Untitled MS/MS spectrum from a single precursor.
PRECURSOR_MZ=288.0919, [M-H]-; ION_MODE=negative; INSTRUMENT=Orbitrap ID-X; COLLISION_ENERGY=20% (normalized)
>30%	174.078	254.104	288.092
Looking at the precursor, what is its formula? C13H14N5OS-
What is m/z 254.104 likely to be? C13H12N5O-
Formula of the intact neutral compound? C13H15N5OS
List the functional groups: amide, thioether, pyridine
Enter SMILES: Cc1nc(-c2ccnc(NC(=O)CC3CSC3)c2)n[nH]1
